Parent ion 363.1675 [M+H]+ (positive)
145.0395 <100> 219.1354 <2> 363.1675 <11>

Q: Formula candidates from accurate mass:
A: C18H18N8O (-0.4 ppm), C18H26N4S2 (+0.9 ppm), C23H20F2N2 (+2.1 ppm), C9H24ClFN8O4 (+2.5 ppm), C11H24F2N4O7 (-3.0 ppm); 36 CHNOPSFCl formulas within 5 ppm
Q: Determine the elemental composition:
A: C18H18N8O
Q: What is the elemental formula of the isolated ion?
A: C18H19N8O+
Q: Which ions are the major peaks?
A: 145.0395 C8H5N2O+
Q: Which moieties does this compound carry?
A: amide, benzene ring, piperazine, imidazole, pyrazole, pyrimidine
Q: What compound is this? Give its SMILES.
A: c1cc2nc[nH]c2cc1C(=O)N1CCN(c2ncnc3c2cnn3C)CC1
Q: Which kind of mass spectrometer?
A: Orbitrap ID-X
Q: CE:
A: 20% (normalized)
